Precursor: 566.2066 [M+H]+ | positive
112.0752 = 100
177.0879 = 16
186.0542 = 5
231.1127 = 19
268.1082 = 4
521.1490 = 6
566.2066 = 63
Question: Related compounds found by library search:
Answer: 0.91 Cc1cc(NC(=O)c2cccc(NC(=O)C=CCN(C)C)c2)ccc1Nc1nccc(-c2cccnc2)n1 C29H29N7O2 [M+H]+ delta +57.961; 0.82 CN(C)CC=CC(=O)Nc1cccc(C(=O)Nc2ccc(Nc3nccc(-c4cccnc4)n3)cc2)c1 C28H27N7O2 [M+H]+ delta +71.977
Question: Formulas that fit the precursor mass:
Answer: C31H28ClN7O2 (0.0 ppm), C19H37ClFN5O9S (+1.5 ppm), C22H34Cl2FN7O5 (+1.9 ppm); 262 CHNOPSFCl formulas within 5 ppm
Question: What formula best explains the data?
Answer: C31H28ClN7O2
Question: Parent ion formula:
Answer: C31H29ClN7O2+
Question: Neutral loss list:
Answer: C2H7N (dimethylamine or ethylamine) to 521.1490
Question: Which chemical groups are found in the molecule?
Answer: amide, tertiary amine, aniline nitrogen, benzene ring, indole, pyrimidine, aryl chloride
Question: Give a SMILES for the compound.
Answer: CN(C)CC=CC(=O)Nc1ccc(C(=O)Nc2cccc(Nc3ncc(Cl)c(-c4c[nH]c5ccccc45)n3)c2)cc1
Question: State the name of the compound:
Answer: THZ1
Question: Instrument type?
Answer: Orbitrap ID-X
Question: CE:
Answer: 20% (normalized)
